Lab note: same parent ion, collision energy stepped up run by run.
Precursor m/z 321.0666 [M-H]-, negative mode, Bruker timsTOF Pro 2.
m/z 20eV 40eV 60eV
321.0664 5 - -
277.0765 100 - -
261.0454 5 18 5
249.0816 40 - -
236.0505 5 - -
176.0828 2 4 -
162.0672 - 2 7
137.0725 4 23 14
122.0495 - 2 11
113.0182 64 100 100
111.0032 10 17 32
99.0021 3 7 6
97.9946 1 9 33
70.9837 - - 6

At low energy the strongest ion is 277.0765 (C12H13N4O2S-), but at high energy 113.0182 (C4H5N2S-) outgrows it.
FORMULA	C13H14N4O4S
SMILES	Cc1nn(C)c(=O)c(C(=O)NCc2nc(C(=O)O)cs2)c1C
NAME	2-{[(2,5,6-trimethyl-3-oxo-2,3-dihydropyridazin-4-yl)formamido]methyl}-1,3-thiazole-4-carboxylic acid
